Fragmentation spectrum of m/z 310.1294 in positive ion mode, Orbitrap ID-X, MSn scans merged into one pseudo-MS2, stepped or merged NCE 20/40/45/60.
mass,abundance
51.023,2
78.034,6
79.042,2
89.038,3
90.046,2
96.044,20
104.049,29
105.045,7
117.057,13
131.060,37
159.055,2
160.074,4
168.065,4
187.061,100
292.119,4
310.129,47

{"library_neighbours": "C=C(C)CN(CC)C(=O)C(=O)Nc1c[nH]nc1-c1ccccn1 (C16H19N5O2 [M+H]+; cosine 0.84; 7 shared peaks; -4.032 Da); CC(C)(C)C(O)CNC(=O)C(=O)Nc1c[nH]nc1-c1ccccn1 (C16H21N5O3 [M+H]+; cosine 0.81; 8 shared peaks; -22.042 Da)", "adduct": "[M+H]+", "formula": "C16H15N5O2", "precursor_ion": "C16H16N5O2+", "groups": "amide; pyridine; pyrazole", "smiles": "O=C(Nc1cn[nH]c1-c1ccccn1)c1noc2c1CCCC2"}
